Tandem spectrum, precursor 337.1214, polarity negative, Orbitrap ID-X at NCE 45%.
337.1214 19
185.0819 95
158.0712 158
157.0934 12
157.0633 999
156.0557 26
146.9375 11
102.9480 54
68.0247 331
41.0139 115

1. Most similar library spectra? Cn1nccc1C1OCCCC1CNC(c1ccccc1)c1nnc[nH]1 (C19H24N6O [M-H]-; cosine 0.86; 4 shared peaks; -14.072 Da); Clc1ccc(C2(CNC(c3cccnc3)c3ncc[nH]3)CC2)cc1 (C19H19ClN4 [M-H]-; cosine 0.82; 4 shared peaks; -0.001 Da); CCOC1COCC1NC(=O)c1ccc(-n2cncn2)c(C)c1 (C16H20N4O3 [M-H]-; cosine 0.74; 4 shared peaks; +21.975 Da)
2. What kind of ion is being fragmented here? [M-H]-
3. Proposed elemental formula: C19H19ClN4
4. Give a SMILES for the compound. Clc1cccc(C2(CNC(c3ccccc3)c3ncn[nH]3)CC2)c1
5. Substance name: {[1-(3-chlorophenyl)cyclopropyl]methyl}[phenyl(4H-1,2,4-triazol-3-yl)methyl]amine
